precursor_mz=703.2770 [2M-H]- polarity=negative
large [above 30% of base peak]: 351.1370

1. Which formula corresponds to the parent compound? C20H20N2O4
2. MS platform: Bruker timsTOF Pro 2
3. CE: 20 eV
4. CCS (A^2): 258.4
